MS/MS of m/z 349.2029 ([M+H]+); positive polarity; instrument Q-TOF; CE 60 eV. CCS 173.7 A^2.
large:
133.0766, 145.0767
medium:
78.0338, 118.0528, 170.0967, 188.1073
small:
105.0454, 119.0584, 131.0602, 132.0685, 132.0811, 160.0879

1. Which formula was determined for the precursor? C21H25N4O+
2. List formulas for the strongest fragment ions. 188.1073 C12H14NO+; 170.0967 C12H12N+; 160.0879 C9H10N3+; 145.0767 C9H9N2+; 133.0766 C8H9N2+; 132.0811 C9H10N+; 118.0528 C7H6N2+
3. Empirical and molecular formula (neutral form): C21H24N4O
4. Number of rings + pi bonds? 12
5. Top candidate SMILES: Cc1nc2ccccn2c1CNC(C)c1cccc(N2CCCC2=O)c1
